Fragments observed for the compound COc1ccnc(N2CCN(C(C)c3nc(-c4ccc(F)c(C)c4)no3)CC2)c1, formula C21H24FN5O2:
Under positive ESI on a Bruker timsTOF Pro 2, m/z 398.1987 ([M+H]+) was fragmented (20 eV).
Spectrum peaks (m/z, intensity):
151.087 : 10 "C8H11N2O+", 177.103 : 4 "C10H13N2O+", 220.145 : 100, 398.199 : 42 "C21H25FN5O2+"
CCS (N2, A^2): 195.0
